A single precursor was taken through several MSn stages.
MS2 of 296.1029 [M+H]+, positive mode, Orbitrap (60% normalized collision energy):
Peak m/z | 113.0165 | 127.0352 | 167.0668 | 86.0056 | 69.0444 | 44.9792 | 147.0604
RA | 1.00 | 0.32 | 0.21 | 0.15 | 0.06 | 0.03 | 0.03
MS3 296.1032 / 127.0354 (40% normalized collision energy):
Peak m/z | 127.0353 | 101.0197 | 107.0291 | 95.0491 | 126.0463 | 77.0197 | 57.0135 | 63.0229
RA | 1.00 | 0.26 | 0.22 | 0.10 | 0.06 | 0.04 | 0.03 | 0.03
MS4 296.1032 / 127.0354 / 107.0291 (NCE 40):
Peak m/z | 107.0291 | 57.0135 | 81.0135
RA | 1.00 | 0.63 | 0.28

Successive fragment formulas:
C14H16F2N3S+, minus C7H11N3S gives C7H5F2+, minus FH gives C7H4F+
Give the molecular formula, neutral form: C14H15F2N3S
Deduced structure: C1c2cc(F)cc(F)c2CCC1n1c(CN)c[nH]c1=S
Proposed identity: Nepicastat
